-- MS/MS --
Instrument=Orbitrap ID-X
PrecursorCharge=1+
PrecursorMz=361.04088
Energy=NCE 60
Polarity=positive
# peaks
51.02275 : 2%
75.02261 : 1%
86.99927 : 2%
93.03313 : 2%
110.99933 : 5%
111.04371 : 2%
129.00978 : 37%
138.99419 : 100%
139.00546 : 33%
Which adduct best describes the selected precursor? [M+H]+
Determine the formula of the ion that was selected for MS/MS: C17H14ClN2O3S+
Label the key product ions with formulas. 138.99419 C7H4ClO+, 110.99933 C6H4Cl+
Neutral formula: C17H13ClN2O3S
Unsaturation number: 12
Notes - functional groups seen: thioether, benzene ring, imidazole, aryl chloride
Which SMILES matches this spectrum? CSc1nc2cc3c(cc2n1C(=O)c1cccc(Cl)c1)OCCO3
